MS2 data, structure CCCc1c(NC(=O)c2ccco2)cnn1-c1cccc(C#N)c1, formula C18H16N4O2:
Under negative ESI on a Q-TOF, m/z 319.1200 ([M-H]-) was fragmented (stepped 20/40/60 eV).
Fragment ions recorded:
{"peakList": [[319.1206, 100], [292.1102, 40], [181.0769, 14], [224.0829, 13], [251.0936, 8], [182.0363, 7], [127.0296, 5], [249.0545, 3], [196.0880, 3], [117.0457, 3], [150.0674, 2]]}
Collision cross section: 180.8
